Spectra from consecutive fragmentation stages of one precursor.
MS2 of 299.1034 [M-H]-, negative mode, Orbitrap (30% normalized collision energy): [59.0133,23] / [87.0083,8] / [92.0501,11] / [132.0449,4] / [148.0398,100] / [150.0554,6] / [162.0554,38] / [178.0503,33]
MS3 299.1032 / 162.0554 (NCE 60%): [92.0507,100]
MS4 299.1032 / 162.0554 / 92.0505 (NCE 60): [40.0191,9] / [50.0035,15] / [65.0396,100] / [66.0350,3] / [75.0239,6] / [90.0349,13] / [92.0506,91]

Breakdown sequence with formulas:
C16H15N2O4-, minus C7H7NO2 gives C9H8NO2-, minus C3H2O2 gives C6H6N-
FORMULA: C16H16N2O4
SMILES: O=C(Nc1ccccc1)C(O)C(O)C(=O)Nc1ccccc1
